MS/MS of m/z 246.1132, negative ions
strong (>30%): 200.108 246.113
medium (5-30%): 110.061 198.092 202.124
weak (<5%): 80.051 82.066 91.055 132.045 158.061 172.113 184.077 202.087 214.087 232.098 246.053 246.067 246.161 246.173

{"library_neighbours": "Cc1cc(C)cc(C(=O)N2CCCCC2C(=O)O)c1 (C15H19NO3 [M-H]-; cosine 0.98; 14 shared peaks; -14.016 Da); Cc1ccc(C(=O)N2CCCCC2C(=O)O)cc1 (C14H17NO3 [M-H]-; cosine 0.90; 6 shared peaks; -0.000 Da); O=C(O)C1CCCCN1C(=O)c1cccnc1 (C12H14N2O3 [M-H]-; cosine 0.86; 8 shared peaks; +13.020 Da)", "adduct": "[M-H]-", "formula": "C14H17NO3", "smiles": "Cc1cccc(C(=O)N2CCCCC2C(=O)O)c1", "name": "1-(3-METHYLBENZOYL)PIPERIDINE-2-CARBOXYLIC ACID", "instrument": "Orbitrap ID-X", "collision_energy": "NCE 20%"}
